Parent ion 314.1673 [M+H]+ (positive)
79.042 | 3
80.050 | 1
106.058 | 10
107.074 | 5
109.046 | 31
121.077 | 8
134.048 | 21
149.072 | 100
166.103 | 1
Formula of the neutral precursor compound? C18H20FN3O
What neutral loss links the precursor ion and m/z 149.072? C10H12FN
Which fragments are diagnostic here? 109.046 = fluorobenzyl
Top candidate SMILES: C1(N(Cc2ccccc2F)C(=O)NC(C)c2ccncc2)CC1
Instrument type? Bruker timsTOF Pro 2
Energy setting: 40 eV
CCS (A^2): 175.9
